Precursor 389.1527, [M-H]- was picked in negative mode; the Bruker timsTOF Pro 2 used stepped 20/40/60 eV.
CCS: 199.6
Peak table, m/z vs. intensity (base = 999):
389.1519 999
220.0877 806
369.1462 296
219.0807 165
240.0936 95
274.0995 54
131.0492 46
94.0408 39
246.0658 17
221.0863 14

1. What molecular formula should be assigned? C21H19FN6O
2. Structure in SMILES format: c1(NC(=O)CCNc2ncccn2)ccc2[nH]c(Cc3ccccc3F)nc2c1
